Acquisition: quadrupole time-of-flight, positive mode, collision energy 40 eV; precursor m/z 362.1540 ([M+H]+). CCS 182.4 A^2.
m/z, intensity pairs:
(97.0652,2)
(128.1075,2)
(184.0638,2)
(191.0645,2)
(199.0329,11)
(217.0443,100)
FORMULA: C18H23N3O3S
FRAGMENTS: 217.0443 C11H9N2OS+; 199.0329 C11H7N2S+
NAME: 3-[(4-hydroxyoxan-4-yl)methyl]-3-methyl-1-[2-(5-methylthiophen-3-yl)pyridin-3-yl]urea
SMILES: Cc1cc(-c2ncccc2NC(=O)N(C)CC2(O)CCOCC2)cs1
